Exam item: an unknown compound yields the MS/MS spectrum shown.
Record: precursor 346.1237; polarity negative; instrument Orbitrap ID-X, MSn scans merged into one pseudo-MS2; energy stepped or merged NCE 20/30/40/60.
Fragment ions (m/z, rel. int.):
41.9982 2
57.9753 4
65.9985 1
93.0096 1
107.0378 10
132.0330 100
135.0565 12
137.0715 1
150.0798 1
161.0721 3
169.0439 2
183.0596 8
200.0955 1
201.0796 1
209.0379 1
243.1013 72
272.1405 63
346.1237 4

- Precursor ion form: [M-H]-
- Formula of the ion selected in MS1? C17H20N3O3S-
- Composition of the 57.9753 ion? CNS-
- Loss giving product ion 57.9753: C16H20N2O3
- Give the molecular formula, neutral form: C17H21N3O3S
- Structural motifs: ketone; sulfonamide; benzene ring; piperidine; pyrazole
- Structure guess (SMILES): CC(=O)c1cccc(S(=O)(=O)N2CCCC(c3ccn(C)n3)C2)c1
